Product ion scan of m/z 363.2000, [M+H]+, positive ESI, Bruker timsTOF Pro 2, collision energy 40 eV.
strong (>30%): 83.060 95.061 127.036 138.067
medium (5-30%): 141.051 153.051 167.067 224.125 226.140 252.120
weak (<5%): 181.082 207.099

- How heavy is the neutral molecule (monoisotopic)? 362.1918
- So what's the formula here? C19H24F2N4O
- Anyone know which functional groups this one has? urea, benzene ring, piperidine, pyrazole, aryl fluoride
- Proposed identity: 4-[2-(2,4-difluorophenyl)ethyl]-N-[(1-methyl-1H-pyrazol-4-yl)methyl]piperidine-1-carboxamide
- Annotated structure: C(CC1CCN(C(=O)NCc2cnn(C)c2)CC1)c1ccc(F)cc1F
